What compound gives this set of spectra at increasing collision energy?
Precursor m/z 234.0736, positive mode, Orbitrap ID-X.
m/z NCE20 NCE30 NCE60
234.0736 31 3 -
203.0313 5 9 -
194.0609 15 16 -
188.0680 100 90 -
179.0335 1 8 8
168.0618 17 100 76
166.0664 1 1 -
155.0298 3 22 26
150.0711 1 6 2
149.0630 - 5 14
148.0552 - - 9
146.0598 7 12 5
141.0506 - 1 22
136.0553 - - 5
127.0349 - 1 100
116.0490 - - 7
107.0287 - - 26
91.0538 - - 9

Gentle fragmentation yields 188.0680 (C9H9F3N+) as the main ion, while stronger fragmentation makes 127.0349 (C7H5F2+) the main ion.
1. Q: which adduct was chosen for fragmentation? [M+H]+
2. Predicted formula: C10H10F3NO2
3. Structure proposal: CNC(C(=O)O)c1ccccc1C(F)(F)F
